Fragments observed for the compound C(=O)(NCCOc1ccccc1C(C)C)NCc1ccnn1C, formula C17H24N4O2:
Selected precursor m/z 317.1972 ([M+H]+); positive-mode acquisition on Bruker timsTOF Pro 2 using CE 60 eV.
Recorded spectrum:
above 30% of base peak: [95.0605 [C5H7N2+]]
5-30%: [83.0604 [C4H7N2+]	110.0715 [C5H8N3+]	138.0669 [C6H8N3O+]]
below 5%: [68.0496	81.0449 [C4H5N2+]	82.0525 [C4H6N2+]	124.0513 [C5H6N3O+]]
